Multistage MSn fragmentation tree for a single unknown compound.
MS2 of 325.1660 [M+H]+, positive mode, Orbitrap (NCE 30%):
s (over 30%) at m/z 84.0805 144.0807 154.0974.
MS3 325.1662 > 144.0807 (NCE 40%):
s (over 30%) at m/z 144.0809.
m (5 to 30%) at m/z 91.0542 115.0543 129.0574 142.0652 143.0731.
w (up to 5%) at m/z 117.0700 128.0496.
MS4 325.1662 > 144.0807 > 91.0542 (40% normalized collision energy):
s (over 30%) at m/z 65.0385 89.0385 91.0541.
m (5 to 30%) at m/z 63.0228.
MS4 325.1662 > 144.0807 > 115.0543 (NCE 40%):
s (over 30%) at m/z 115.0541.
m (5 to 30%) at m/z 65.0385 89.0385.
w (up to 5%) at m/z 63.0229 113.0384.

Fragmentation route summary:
C18H21N4O2+ -(C8H11N3O2)-> C10H10N+ -(C3H3N)-> C7H7+
C18H21N4O2+ -(C8H11N3O2)-> C10H10N+ -(CH3N)-> C9H7+
Neutral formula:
C18H20N4O2
Assigned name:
2-(7-methyl-1H-indol-3-yl)-1-[2-(1,2,4-oxadiazol-3-yl)piperidin-1-yl]ethan-1-one
Putative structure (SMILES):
Cc1cccc2c(CC(=O)N3CCCCC3c3ncon3)c[nH]c12
